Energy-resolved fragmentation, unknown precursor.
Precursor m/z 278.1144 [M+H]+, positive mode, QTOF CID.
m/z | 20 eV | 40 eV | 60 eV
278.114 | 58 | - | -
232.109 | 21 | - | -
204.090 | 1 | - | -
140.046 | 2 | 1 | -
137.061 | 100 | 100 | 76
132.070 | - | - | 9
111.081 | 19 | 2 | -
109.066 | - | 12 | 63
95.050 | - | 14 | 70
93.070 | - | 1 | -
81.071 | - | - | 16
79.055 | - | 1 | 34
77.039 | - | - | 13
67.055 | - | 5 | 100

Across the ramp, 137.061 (C8H9O2+) is the base peak at the low end and 67.055 (C5H7+) at the high end.
Identify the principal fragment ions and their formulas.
232.109 C12H14N3O2+, 137.061 C8H9O2+, 111.081 C7H11O+, 109.066 C7H9O+, 95.050 C6H7O+, 81.071 C6H9+, 79.055 C6H7+, 77.039 C6H5+
Anyone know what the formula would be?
C13H15N3O4
Candidate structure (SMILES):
Cc1oc(C)c(C(=O)Nc2cnn(CC(=O)O)c2)c1C
